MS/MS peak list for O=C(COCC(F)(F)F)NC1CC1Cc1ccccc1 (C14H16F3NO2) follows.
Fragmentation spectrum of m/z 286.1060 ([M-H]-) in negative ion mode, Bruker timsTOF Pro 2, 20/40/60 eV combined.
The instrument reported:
79.0004 155; 116.0146 148; 198.0921 999; 218.0982 523; 226.0866 287; 246.0936 461; 266.1003 99; 286.1066 99
Collision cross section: 164.7
